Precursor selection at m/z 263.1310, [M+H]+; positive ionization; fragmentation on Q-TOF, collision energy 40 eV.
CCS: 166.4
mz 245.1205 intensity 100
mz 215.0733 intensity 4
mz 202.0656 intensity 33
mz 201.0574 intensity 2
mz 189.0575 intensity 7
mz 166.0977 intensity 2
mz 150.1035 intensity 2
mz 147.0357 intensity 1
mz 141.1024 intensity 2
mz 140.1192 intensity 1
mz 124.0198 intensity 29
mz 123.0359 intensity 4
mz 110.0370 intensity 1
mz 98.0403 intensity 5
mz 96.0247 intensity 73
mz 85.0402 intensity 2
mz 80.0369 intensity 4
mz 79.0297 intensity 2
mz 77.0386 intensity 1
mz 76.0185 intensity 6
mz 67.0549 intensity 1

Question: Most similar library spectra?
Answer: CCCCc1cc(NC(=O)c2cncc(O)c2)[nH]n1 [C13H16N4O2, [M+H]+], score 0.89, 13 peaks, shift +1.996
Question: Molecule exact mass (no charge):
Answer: 262.1230
Question: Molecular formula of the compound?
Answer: C13H15FN4O
Question: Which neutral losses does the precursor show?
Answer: H2O (water) to 245.1205
Question: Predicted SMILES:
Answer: n1[nH]c(NC(=O)c2cncc(F)c2)cc1CCCC
